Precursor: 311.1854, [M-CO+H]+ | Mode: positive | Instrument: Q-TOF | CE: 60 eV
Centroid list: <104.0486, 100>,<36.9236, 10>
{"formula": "C19H22N4O2", "groups": "amide; tertiary amine; benzene ring; pyridine; piperazine", "smiles": "CNC(=O)c1ccc(C(=O)N2CCN(C)CC2c2ccccc2)cn1"}
